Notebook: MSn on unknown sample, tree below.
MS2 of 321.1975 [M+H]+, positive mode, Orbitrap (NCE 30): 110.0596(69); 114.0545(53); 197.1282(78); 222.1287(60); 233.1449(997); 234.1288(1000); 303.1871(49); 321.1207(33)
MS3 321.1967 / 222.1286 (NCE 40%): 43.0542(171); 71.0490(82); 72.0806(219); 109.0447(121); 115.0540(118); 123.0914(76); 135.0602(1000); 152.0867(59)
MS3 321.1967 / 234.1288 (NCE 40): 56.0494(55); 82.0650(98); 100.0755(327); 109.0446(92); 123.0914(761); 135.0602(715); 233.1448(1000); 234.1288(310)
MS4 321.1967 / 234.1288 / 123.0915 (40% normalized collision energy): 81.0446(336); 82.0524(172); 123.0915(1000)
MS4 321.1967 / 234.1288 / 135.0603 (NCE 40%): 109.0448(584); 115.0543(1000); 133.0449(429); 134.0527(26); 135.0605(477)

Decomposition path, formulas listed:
C18H26FN2O2+, minus C5H9NO gives C13H17FNO+
C18H26FN2O2+, minus C4H9NO gives C14H17FNO+, minus C5H9NO gives C9H8F+
{"formula": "C18H25FN2O2", "smiles": "C1CCCN(C(CNC(=O)C(C)C)Cc2cccc(F)c2)C1=O"}
